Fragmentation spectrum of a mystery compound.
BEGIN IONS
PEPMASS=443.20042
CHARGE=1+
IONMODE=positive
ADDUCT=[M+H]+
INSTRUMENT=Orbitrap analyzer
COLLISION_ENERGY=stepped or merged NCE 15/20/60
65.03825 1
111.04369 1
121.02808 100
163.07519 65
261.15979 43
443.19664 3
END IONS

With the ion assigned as [M+H]+, the free molecule has mass 443.20042 - 1.0073 = 442.1931.
Mass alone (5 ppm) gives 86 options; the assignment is C22H24F2N6O2, error +0.6 ppm, RDBE 13.
Interpreting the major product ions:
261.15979 C15H21N2O2+, loss of C7H4F2N4
163.07519 C10H11O2+, loss of C12H14F2N6
121.02808 C7H5O2+, loss of C15H20F2N6
Annotation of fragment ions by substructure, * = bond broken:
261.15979 *CN1CCN(C(=O)c2ccc(OC(C)C)cc2)CC1
163.07519 *C(=O)c1ccc(OC(C)C)cc1
121.02808 *Oc1ccc(C(*)=O)cc1
So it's CC(C)Oc1ccc(C(=O)N2CCN(Cc3nnnn3-c3ccc(F)c(F)c3)CC2)cc1, which fits C22H24F2N6O2.
